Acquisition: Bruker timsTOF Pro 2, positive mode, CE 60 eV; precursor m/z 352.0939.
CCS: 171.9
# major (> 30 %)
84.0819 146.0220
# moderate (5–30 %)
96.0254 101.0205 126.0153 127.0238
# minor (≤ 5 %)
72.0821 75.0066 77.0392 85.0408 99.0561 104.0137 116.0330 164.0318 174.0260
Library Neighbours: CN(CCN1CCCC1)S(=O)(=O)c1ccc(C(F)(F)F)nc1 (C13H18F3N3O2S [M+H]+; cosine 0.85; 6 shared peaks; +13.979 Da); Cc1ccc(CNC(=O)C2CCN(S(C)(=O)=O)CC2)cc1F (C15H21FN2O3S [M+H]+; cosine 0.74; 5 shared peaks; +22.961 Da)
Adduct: [M+H]+
Neutral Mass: 351.0864
Candidate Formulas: C13H16F3N3O3S (+0.5 ppm), C8H17ClF3N7OS (+2.9 ppm), C10H23ClFN3O3S2 (+3.7 ppm); 102 CHNOPSFCl formulas within 10 ppm
Formula: C13H16F3N3O3S
Fragments: 146.0220 C6H3F3N+; 126.0153 C6H2F2N+; 84.0819 C5H10N+; 72.0821 C4H10N+
Smiles: CC(C)C1C(=O)NCCN1S(=O)(=O)c1ccc(C(F)(F)F)nc1
